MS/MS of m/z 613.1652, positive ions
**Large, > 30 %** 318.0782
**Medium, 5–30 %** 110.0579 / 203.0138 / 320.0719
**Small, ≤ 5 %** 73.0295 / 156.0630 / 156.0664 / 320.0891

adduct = [2M+Na]+
formula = C14H17NO4S
fragments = 318.0782 C14H17NNaO4S+; 156.0630 C5H11NNaO3+; 110.0579 C4H9NNaO+
rdbe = 7
smiles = c12ccccc1C(C(=O)N(CCOC)CC(=O)O)CS2
instrument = Bruker timsTOF Pro 2
collision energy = 40 eV
ccs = 224.9
